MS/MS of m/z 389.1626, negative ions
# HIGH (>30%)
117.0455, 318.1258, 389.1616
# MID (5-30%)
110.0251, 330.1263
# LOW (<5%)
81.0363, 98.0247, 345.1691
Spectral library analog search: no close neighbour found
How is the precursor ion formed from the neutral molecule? [M-H]-
Formula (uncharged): C22H22N4O3
Precursor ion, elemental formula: C22H21N4O3-
Predicted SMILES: O=C(CC1CCC(=O)NC1=O)NCc1cccc(Cn2cnc3ccccc32)c1
Putative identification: N-({3-[(1H-1,3-benzodiazol-1-yl)methyl]phenyl}methyl)-2-(2,6-dioxopiperidin-3-yl)acetamide
Instrument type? Bruker timsTOF Pro 2
Collision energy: stepped 20/40/60 eV
Collision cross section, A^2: 191.3
